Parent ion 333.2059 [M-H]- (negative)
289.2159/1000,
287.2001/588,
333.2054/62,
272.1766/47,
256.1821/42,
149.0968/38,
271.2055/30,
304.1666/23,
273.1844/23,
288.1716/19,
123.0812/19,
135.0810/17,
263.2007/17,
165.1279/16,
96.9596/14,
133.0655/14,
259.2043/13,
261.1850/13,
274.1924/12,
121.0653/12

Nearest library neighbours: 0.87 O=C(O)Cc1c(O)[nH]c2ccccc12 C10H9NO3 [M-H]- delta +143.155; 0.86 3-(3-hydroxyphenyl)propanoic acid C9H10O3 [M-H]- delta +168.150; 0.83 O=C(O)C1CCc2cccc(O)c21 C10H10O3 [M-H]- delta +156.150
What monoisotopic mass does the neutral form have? 334.2144
Deduce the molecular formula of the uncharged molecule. C20H30O4
Product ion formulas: 289.2159 C19H29O2-, 287.2001 C19H27O2-, 272.1766 C18H24O2-, 256.1821 C18H24O-, 149.0968 C10H13O-
Observed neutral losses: CO2 (carbon dioxide) to 289.2159; CH2O2 (formic acid (or H2O + CO)) to 287.2001
Molecule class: Naphthofurans
So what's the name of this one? 1,10a-dihydroxy-4,4,7,11b-tetramethyl-1,2,3,4a,5,6,6a,7,11,11a-decahydronaphtho[2,1-f][1]benzofuran-9-one
In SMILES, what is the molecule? CC1C2=CC(=O)OC2(O)CC2C1CCC1C(C)(C)CCC(O)C21C
Instrument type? Orbitrap ID-X
Collision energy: NCE 45%
